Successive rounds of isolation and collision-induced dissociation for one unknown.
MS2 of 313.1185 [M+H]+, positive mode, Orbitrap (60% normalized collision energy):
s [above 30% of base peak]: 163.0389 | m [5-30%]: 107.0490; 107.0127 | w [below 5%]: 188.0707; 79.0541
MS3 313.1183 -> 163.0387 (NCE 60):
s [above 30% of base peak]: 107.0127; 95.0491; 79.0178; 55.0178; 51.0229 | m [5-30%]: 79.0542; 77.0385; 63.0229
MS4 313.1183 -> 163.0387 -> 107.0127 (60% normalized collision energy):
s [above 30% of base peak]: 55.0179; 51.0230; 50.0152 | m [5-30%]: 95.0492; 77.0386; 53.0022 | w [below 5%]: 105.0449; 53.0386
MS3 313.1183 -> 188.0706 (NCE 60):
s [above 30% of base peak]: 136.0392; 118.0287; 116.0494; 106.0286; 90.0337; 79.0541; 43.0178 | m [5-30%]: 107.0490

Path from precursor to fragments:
C17H17N2O4+ -(C8H10N2O)-> C9H7O3+ -(C3H4O)-> C6H3O2+
C17H17N2O4+ -(C6H7NO2)-> C11H10NO2+
1. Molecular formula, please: C17H16N2O4
2. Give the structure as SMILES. O=C(c1cccc2c1OCCO2)N1CC(Oc2ccncc2)C1
